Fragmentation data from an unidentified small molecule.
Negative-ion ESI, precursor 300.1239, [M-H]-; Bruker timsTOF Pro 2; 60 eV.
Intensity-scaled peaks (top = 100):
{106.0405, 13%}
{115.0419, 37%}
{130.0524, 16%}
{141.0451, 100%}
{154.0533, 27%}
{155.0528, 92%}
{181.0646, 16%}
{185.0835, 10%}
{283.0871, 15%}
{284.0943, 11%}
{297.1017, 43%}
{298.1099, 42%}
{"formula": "C18H15N5", "groups": "aniline nitrogen; benzene ring; pyridine; indole; pyrimidine", "smiles": "c1(Nc2cc(C)nc(-c3ccccn3)n2)ccc2[nH]ccc2c1"}
